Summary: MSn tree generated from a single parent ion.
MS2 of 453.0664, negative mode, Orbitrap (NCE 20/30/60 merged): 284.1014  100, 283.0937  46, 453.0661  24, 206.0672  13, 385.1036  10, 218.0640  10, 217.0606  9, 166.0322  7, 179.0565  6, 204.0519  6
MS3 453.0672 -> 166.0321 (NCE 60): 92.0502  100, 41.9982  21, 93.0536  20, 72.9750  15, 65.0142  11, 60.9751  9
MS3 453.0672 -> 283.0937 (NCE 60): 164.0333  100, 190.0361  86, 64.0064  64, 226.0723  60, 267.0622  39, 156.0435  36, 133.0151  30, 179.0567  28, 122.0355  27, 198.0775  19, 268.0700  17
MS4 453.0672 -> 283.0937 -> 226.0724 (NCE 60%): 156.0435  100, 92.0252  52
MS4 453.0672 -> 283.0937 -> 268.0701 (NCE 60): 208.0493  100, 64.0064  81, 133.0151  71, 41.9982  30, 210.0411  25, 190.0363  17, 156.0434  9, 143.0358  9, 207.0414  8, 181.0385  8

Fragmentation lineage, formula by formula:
C20H18BrN6O2- -(C7H7Br)-> C13H11N6O2- -(C2H3NO)-> C11H8N5O-
C20H18BrN6O2- -(C7H7Br)-> C13H11N6O2- -(CH3)-> C12H8N6O2-
adduct	[M-H]-
formula	C20H19BrN6O2
smiles	Cn1c(=O)c2c(nc(NCc3cccnc3)n2Cc2cccc(Br)c2)n(C)c1=O
